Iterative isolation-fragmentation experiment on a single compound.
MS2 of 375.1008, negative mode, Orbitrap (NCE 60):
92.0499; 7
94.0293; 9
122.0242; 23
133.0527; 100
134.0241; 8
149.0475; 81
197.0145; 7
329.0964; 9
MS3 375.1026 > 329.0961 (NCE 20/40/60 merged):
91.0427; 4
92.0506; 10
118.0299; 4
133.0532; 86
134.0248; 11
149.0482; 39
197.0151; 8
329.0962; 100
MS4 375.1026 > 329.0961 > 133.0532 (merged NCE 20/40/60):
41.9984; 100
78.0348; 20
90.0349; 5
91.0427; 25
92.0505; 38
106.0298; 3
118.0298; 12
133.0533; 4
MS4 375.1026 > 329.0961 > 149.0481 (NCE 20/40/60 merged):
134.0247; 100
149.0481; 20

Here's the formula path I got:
C18H19N2O5S- -(CH2O2)-> C17H17N2O3S- -(C9H10NO2S)-> C8H7NO-
Which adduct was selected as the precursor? [M+HCOO]-
What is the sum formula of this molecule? C17H18N2O3S
SMILES: c1ccc2c(c1)CCN(S(=O)(=O)c1ccc(NC(C)=O)cc1)C2
